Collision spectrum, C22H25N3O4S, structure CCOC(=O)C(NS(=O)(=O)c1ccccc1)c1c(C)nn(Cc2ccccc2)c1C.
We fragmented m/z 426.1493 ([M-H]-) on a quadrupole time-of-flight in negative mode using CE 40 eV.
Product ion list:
m/z:
93.034,120.054,141.001,142.995,156.013,192.061,196.087,261.058,352.112
Abundance:
4,25,100,4,27,2,69,78,9
Ion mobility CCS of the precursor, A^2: 214.1
